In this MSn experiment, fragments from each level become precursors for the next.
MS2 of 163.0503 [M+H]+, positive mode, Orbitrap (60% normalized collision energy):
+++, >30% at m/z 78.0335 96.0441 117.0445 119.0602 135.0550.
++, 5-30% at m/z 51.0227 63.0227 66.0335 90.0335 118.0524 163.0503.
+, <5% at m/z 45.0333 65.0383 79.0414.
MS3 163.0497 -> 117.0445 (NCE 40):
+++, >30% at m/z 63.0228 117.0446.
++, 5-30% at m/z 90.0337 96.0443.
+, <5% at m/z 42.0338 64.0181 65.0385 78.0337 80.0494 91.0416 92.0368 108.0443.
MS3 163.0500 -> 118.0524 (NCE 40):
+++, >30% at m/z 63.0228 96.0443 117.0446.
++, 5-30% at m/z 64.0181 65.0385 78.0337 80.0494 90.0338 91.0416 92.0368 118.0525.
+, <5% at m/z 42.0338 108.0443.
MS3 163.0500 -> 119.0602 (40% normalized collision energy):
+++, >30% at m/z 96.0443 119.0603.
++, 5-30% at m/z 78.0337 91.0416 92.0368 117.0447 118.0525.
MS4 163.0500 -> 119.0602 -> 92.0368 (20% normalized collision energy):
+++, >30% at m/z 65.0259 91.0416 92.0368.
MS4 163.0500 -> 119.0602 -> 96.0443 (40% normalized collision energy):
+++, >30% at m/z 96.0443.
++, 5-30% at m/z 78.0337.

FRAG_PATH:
C8H7N2O2+ -(CH2O2)-> C7H5N2+
C8H7N2O2+ -(CHO2)-> C7H6N2+
C8H7N2O2+ -(CO2)-> C7H7N2+ -(C2H3)-> C5H4N2+
FORMULA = C8H6N2O2
SMILES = O=C(O)c1ccn2ccnc2c1
